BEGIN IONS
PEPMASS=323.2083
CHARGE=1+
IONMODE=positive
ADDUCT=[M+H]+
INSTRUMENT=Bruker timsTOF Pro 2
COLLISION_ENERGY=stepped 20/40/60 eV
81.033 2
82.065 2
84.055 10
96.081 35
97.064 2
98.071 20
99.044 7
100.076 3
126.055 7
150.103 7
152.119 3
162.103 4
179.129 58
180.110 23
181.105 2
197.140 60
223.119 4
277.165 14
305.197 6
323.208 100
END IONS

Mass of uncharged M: 322.2005
Give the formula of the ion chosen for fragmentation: C16H27N4O3+
Product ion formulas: 277.165 C14H21N4O2+, 197.140 C9H17N4O+, 179.129 C9H15N4+, 126.055 C6H8NO2+, 99.044 C5H7O2+, 98.071 C4H8N3+, 96.081 C6H10N+, 84.055 C3H6N3+
Assignment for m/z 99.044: C5H7O2+
List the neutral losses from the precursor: C2H6O (ethanol) to 277.165
Molecular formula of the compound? C16H26N4O3
RDBE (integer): 6
Which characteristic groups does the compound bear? amide, alcohol, piperidine
Candidate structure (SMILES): CCOC1CC(C(=O)N2CCCC(O)(Cc3nncn3C)C2)C1
